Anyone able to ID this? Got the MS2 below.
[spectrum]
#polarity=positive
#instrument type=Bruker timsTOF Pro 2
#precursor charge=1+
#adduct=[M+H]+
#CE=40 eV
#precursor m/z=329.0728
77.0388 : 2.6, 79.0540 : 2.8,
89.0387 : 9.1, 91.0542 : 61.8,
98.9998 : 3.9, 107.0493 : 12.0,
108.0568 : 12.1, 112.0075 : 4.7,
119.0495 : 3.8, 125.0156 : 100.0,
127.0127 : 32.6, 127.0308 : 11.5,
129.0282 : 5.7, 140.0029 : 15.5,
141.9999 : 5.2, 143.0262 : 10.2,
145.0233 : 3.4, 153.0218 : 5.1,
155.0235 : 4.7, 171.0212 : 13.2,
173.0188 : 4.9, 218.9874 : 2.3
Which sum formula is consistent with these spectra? C14H17ClN2O3S
Propose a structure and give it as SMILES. COc1cc(C)c(Cl)cc1S(=O)(=O)n1ccnc1C(C)C
